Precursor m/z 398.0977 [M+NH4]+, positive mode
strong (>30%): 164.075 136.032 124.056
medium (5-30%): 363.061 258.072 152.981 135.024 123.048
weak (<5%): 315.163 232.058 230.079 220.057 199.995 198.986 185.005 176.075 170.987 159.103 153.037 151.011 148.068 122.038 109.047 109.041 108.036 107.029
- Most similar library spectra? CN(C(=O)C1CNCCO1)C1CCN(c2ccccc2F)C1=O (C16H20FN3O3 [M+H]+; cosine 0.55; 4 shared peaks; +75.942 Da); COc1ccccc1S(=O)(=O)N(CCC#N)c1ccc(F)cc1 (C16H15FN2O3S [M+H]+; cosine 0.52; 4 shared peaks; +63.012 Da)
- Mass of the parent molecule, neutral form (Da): 380.0642
- Candidate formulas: C17H14F2N2O4S (-0.9 ppm), C14H22Cl2N4S2 (-6.4 ppm), C17H14ClF5O2 (+9.5 ppm); 190 CHNOPSFCl formulas within 10 ppm
- What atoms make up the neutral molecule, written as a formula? C17H14F2N2O4S
- Propose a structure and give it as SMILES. N(CCC#N)(c1ccc(F)cc1)S(=O)(=O)c1cc(C(=O)O)cc(F)c1C
- Instrument: Bruker timsTOF Pro 2
- Collision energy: 40 eV
- Collision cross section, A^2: 188.0
